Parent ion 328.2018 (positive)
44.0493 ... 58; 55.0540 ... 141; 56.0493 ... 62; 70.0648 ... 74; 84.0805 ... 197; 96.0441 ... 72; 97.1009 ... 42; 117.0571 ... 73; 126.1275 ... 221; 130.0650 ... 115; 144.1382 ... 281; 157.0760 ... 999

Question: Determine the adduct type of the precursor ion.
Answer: [M+H]+
Question: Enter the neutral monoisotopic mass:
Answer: 327.1947
Question: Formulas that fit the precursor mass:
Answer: C19H25N3O2 (-0.5 ppm), C16H29ClF3N (+1.4 ppm), C12H25N9S (-2.6 ppm), C16H26FN3O3 (-4.0 ppm); 13 CHNOPSFCl formulas within 5 ppm
Question: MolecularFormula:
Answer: C19H25N3O2
Question: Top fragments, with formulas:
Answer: 157.0760 C10H9N2+; 144.1382 C8H18NO+; 126.1275 C8H16N+; 84.0805 C5H10N+; 55.0540 C4H7+
Question: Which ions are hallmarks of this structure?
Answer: 84.0805 = tetrahydropyridinium (piperidine type)
Question: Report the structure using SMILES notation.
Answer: CCC1(CO)CCN(C(=O)Cc2ccn(-c3ccccc3)n2)CC1
Question: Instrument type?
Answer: Orbitrap ID-X
Question: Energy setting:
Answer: NCE 60%
